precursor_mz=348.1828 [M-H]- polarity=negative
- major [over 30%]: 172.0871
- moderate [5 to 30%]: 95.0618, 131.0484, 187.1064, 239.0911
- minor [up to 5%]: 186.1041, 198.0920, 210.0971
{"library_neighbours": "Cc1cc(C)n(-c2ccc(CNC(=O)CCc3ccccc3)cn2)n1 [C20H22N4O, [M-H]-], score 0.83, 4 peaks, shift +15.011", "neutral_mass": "349.1903", "formula": "C20H23N5O", "smiles": "n1(-c2ccc(CNC(=O)C(N)Cc3ccccc3)cn2)nc(C)cc1C", "instrument": "Bruker timsTOF Pro 2", "collision_energy": "40 eV", "ccs": "203.7"}
